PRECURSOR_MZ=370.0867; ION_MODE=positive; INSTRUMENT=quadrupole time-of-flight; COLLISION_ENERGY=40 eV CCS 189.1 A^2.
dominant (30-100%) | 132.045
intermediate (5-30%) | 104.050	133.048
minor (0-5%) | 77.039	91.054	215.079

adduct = [M+H]+
neutral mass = 369.0783
fragments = 132.045 C8H6NO+; 104.050 C7H6N+; 77.039 C6H5+
formula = C18H15N3O4S
groups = ester, benzene ring, thiophene, pyrimidine
smiles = CCOC(=O)c1sc2ncn(Cc3nc4ccccc4o3)c(=O)c2c1C
